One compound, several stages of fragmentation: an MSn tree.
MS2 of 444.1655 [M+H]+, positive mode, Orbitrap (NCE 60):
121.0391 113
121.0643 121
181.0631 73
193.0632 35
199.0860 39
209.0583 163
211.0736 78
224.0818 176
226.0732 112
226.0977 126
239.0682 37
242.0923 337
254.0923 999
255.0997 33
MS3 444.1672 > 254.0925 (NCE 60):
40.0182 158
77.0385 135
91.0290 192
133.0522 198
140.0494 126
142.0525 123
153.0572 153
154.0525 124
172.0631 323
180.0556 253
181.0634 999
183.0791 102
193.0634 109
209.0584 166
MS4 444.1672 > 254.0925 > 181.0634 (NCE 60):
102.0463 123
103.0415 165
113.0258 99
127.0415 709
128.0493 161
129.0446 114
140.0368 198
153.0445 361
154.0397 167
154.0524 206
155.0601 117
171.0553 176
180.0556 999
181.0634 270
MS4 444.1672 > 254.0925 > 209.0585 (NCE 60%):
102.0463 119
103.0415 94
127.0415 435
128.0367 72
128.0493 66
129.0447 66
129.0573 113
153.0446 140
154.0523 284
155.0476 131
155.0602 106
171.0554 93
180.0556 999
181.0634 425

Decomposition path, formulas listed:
C24H22N5O4+ -(C10H10N2O2)-> C14H12N3O2+ -(C3H5O2)-> C11H7N3+
C24H22N5O4+ -(C10H10N2O2)-> C14H12N3O2+ -(C2H5O)-> C12H7N3O+
formula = C24H21N5O4
smiles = CCOc1cccc(-c2noc(Cn3ccn4nc(-c5cccc(OC)c5)cc4c3=O)n2)c1
name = 5-{[3-(3-ETHOXYPHENYL)-1,2,4-OXADIAZOL-5-YL]METHYL}-2-(3-METHOXYPHENYL)-4H,5H-PYRAZOLO[1,5-A]PYRAZIN-4-ONE
